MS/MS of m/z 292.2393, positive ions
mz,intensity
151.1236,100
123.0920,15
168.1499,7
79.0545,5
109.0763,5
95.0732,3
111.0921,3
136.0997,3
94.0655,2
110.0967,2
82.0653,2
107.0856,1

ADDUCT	[M+H]+
FORMULA	C17H29N3O
SMILES	Cc1nn(C)c(C)c1CC(C)NC(=O)CCC1CCCC1
INSTRUMENT	Bruker timsTOF Pro 2
COLLISION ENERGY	40 eV
CCS	174.4
